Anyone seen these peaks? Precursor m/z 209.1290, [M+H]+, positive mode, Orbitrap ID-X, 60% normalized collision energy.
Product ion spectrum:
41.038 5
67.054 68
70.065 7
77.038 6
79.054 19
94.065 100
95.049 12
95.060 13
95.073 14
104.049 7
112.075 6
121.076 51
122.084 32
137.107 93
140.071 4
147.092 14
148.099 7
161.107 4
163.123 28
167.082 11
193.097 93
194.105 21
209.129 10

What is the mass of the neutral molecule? 208.1212
Dominant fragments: 194.105 C10H14N2O2+, 193.097 C10H13N2O2+, 163.123 C10H15N2+, 137.107 C8H13N2+, 122.084 C7H10N2+, 121.076 C7H9N2+, 94.065 C6H8N+, 67.054 C5H7+
Characteristic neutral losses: CH3 (a methyl radical) to 194.105; CH2O2 (formic acid (or H2O + CO)) to 163.123; C4H8O2 (C4H8O2) to 121.076
So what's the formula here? C11H16N2O2
Structure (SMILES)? CC(C)c1nc2c([nH]1)CC(C(=O)O)CC2
